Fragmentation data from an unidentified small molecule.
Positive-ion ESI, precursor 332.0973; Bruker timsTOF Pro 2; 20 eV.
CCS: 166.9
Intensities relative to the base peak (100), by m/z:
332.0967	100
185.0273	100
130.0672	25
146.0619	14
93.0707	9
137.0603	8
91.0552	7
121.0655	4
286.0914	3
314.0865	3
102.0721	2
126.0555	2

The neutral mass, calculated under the [M+H]+ assumption, is 332.0973 - 1.0073 = 331.0900 Da.
Accurate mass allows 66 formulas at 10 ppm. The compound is C14H18FNO5S (+3.2 ppm, 6 rings plus double bonds).
Which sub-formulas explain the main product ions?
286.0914 C13H17FNO3S+, loss of formic acid (or H2O + CO) (CH2O2)
146.0619 C6H9FNO2+, loss of C8H10O3S
130.0672 C6H9FNO+, loss of C8H10O4S
121.0655 C5H10FO2+, loss of C9H9NO3S
93.0707 C4H10FO+, loss of C10H9NO4S
91.0552 C4H8FO+, loss of C10H11NO4S
Give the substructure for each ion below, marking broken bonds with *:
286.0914 *C(F)C1CCN(S(=O)(=O)c2cc(C)ccc2OC)C1
146.0619 *N1CCC(C(F)C(=O)O)C1
130.0672 *C(=O)C(F)C1CCN(*)C1
Compound: COc1ccc(C)cc1S(=O)(=O)N1CCC(C(F)C(=O)O)C1; Formula: C14H18FNO5S
Configuration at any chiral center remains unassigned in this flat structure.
